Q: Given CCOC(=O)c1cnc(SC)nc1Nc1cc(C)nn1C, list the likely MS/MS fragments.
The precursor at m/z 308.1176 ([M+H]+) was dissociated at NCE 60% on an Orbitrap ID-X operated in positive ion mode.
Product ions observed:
m/z 214.0723 <1.000> <C10H8N5O+>, 138.0657 <0.394> <C6H8N3O+>, 262.0758 <0.326> <C11H12N5OS+>, 232.0829 <0.316> <C10H10N5O2+>, 53.0018 <0.259> <C3HO+>, 137.0818 <0.208>, 108.0200 <0.109>, 229.0959 <0.105>, 125.0467 <0.098>, 216.0879 <0.098> <C10H10N5O+>, 233.0499 <0.095> <C10H9N4OS+>, 246.0443 <0.091> <C10H8N5OS+>, 247.0525 <0.087>, 187.0610 <0.085>, 205.0720 <0.072>
